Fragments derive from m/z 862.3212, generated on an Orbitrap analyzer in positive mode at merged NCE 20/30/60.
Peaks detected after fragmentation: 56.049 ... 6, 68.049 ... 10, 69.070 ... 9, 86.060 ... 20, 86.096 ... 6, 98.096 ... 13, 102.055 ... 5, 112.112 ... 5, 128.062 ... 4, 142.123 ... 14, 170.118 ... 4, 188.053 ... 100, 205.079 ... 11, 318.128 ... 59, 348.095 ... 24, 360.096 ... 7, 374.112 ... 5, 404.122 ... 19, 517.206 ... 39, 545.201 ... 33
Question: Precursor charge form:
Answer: [M+H]+
Question: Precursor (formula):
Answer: C43H47F3N7O7S+
Question: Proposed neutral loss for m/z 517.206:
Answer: C17H19N3O3S
Question: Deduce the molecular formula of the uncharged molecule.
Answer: C43H46F3N7O7S
Question: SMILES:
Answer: Cc1ncsc1-c1ccc(CNC(=O)C2CC(O)CN2C(=O)C(NC(=O)COCCOc2ccc(-c3cc(Nc4ccc(OC(F)(F)F)cc4)ncn3)cc2)C(C)(C)C)cc1
